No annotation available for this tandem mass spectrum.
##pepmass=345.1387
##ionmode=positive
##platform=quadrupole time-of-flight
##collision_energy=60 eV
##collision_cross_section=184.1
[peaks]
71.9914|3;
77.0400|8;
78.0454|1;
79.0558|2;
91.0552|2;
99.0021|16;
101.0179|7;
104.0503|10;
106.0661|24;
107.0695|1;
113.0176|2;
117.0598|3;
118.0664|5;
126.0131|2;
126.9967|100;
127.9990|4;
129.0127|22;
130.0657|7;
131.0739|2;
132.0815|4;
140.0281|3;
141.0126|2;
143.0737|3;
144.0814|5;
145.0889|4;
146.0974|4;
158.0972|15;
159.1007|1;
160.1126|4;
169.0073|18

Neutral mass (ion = [M+H]+): 345.1387 - 1.0073 = 344.1314 Da.
Entry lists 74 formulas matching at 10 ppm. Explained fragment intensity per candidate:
C14H21FN4O3S -1.2 ppm, 100%
C17H20N4O2S +2.1 ppm, 97%
C14H18F2N4O4 +5.3 ppm, 98%
The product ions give C17H20N4O2S and C14H21FN4O3S the same support; formula: C17H20N4O2S (+2.1 ppm, RDBE 10).
Assign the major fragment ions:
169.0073 C6H5N2O2S+, loss of C11H16N2
158.0972 C11H12N+, loss of C6H9N3O2S
129.0127 C4H5N2OS+, loss of C13H16N2O
126.9967 C4H3N2OS+, loss of C13H18N2O
106.0661 C7H8N+, loss of C10H13N3O2S
104.0503 C7H6N+, loss of C10H15N3O2S
99.0021 C3H3N2S+, loss of C14H18N2O2
Substructure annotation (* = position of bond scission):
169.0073 *C(=O)c1csc(NC(C)=O)n1
158.0972 *CC1CCN(c2ccccc2)C1
99.0021 *Nc1nc(*)cs1
Verdict: c1cccc(N2CCC(CNC(=O)c3csc(NC(C)=O)n3)C2)c1 (formula C17H20N4O2S).
Any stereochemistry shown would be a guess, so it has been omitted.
